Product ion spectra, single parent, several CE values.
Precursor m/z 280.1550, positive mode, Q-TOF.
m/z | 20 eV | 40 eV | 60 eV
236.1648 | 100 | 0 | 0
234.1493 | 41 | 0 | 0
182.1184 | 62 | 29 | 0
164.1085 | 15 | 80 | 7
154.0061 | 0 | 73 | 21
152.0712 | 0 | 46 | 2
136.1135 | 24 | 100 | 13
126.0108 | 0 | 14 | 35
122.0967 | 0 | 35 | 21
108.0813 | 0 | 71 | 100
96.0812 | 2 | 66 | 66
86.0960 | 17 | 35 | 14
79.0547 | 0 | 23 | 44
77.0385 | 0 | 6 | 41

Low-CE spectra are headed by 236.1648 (C14H22NO2+); high-CE spectra are headed by 108.0813 (C7H10N+).
adduct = [M+H-H2O]+
formula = C15H23NO5
smiles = O=C(OC1CCC1)N1CCCC(O)(C2(C(=O)O)CCC2)C1
